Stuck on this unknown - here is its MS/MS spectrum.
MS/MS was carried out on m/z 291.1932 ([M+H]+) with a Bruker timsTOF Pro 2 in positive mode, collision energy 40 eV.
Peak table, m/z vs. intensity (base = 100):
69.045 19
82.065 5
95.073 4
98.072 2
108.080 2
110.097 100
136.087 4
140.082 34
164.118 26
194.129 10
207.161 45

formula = C14H22N6O
smiles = Cc1noc(CN2CCCC(Cn3nc(C)nc3C)C2)n1
name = 3-[(3,5-dimethyl-1H-1,2,4-triazol-1-yl)methyl]-1-[(3-methyl-1,2,4-oxadiazol-5-yl)methyl]piperidine
